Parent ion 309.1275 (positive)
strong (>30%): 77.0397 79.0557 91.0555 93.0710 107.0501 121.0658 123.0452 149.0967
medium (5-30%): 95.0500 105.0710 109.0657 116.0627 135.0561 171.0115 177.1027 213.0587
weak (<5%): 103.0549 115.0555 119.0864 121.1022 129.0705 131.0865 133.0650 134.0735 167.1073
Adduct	[M+H]+
Formula	C15H20N2O3S
Groups	benzene ring; pyrazole
Smiles	CCCOc1ccc(S(=O)(=O)n2nc(C)cc2C)cc1C
Instrument	Bruker timsTOF Pro 2
Collision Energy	40 eV
Ccs	173.4
